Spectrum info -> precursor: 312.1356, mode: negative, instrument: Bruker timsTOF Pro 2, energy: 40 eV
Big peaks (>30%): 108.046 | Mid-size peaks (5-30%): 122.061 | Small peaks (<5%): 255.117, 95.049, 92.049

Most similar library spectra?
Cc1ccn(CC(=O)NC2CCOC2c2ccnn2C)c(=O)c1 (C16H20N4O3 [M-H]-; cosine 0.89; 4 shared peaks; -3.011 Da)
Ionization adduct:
[M-H]-
Best-fit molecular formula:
C17H19N3O3
Major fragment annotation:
122.061 C7H8NO-; 108.046 C6H6NO-; 92.049 C6H6N-
Total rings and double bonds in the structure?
10
Functional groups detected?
amide, benzene ring, pyridine
Propose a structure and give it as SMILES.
CNC(=O)C(NC(=O)Cn1ccc(C)cc1=O)c1ccccc1
